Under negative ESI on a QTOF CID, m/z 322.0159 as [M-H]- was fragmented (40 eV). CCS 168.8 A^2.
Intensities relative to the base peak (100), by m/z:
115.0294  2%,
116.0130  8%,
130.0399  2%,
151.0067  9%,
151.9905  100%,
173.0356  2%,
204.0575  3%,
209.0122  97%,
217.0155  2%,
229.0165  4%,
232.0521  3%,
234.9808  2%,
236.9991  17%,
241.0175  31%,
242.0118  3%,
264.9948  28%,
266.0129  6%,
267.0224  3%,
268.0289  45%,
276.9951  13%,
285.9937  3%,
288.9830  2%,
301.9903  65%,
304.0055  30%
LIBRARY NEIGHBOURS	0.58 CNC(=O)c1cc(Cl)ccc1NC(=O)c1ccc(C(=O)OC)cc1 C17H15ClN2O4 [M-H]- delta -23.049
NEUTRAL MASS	323.0228
FORMULA	C14H11Cl2N3O2
NEUTRAL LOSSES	H2O (water) to 304.0055; CH3NO (formamide (or NH3 + CO)) to 276.9951
SMILES	C(=O)(NC)c1cc(Cl)ccc1NC(=O)c1ccc(Cl)cn1
NAME	5-chloro-N-[4-chloro-2-(methylcarbamoyl)phenyl]pyridine-2-carboxamide
